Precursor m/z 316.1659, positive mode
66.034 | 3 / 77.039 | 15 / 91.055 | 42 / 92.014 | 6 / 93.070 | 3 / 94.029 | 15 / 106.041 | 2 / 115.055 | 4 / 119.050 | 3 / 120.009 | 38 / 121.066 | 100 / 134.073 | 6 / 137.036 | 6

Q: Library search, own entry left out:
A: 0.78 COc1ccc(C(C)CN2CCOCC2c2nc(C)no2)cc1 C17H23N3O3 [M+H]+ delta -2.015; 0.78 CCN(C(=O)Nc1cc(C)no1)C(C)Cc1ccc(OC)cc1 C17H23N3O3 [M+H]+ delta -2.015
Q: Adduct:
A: [M+H]+
Q: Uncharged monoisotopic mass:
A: 315.1583
Q: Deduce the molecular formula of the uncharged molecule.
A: C17H21N3O3
Q: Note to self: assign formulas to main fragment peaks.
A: 121.066 C8H9O+, 120.009 C6H2NO2+, 94.029 C5H4NO+, 91.055 C7H7+, 77.039 C6H5+
Q: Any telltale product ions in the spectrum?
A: 121.066 = methoxybenzyl; 91.055 = benzyl/tropylium; 77.039 = phenyl
Q: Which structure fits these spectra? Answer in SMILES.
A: COc1ccc(CC(C)N(C)C(=O)c2cc(C(N)=O)c[nH]2)cc1
Q: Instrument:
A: Bruker timsTOF Pro 2
Q: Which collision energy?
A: 60 eV
Q: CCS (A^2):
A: 171.1
